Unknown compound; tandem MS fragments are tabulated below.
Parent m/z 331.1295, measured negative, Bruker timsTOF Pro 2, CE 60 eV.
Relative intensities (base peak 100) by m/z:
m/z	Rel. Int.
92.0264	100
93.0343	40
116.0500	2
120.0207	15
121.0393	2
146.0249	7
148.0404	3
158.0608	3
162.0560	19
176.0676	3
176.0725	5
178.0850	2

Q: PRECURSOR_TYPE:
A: [M-H]-
Q: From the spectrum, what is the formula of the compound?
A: C17H20N2O5
Q: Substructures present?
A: carboxylic acid, amide, benzene ring
Q: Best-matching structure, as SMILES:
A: CCC(NC(=O)c1ccc(OCc2c(C)noc2C)cc1)C(=O)O
